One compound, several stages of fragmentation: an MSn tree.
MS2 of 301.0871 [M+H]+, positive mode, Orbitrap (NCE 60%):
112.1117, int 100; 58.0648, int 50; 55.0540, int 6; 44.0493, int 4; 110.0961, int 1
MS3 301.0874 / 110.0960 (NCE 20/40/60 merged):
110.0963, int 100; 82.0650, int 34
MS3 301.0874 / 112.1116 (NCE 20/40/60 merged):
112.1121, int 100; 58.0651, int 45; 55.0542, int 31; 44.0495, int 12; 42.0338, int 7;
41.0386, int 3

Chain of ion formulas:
C14H19Cl2N2O+, minus C7H7Cl2NO gives C7H12N+
C14H19Cl2N2O+, minus C7H5Cl2NO gives C7H14N+
1. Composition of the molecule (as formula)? C14H18Cl2N2O
2. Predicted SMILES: C(=O)(CN1CCCCCC1)Nc1cc(Cl)cc(Cl)c1
